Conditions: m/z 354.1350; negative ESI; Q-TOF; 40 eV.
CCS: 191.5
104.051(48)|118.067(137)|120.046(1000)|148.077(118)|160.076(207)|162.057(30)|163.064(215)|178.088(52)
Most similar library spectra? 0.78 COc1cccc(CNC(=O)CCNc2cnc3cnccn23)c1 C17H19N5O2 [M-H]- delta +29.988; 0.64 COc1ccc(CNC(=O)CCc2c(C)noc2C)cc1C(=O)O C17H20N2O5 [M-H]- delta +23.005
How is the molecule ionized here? [M-H]-
Identify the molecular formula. C20H21NO5
Which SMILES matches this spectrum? COc1ccc(CNC(=O)CC2OCCc3ccccc32)cc1C(=O)O
Identify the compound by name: 5-{[2-(3,4-dihydro-1H-2-benzopyran-1-yl)acetamido]methyl}-2-methoxybenzoic acid
